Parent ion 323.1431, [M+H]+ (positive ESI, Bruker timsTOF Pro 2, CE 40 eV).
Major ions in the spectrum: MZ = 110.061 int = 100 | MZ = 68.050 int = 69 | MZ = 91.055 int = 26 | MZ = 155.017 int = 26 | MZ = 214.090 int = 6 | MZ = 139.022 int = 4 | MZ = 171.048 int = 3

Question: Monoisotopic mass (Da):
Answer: 322.1351
Question: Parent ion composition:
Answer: C16H23N2O3S+
Question: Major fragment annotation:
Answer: 214.090 C10H16NO2S+, 155.017 C7H7O2S+, 139.022 C7H7OS+, 110.061 C6H8NO+, 91.055 C7H7+, 68.050 C4H6N+
Question: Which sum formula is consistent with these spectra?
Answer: C16H22N2O3S
Question: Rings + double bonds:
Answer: 7
Question: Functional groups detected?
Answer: secondary amine; benzene ring
Question: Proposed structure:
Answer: Cc1ccc(S(=O)(=O)CC(C)NCc2c(C)noc2C)cc1
Question: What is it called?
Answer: [(3,5-dimethyl-1,2-oxazol-4-yl)methyl][1-(4-methylbenzenesulfonyl)propan-2-yl]amine
